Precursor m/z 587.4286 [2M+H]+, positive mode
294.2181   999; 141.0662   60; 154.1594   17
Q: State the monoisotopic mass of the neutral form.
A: 293.2103
Q: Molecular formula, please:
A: C16H27N3O2
Q: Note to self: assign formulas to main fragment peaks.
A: 294.2181 C16H28N3O2+; 141.0662 C6H9N2O2+
Q: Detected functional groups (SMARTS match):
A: amide, lactam, secondary amine, piperidine, piperazine
Q: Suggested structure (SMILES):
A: O=C(CN1CCNCC1=O)N1CCC(C2CCCC2)CC1
Q: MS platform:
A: Bruker timsTOF Pro 2
Q: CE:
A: 20 eV
Q: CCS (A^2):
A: 265.4
